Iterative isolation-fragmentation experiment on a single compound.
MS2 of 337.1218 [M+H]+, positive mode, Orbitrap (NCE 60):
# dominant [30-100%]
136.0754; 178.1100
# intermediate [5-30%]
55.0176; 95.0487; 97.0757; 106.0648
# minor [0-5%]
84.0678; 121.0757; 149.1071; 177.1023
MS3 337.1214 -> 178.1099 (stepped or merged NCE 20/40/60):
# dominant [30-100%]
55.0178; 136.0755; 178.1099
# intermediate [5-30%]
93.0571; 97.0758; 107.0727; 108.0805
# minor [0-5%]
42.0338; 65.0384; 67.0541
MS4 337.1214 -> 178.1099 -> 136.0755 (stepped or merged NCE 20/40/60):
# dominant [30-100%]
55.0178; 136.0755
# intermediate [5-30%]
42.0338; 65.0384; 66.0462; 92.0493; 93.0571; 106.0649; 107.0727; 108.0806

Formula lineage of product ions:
C16H21N2O4S+ -(C6H7O3S)-> C10H14N2O+ -(C2H4N)-> C8H10NO+
Formula:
C16H20N2O4S
Tentative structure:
O=S(=O)(c1ccccc1)N1CCN(CC(O)c2ccco2)CC1
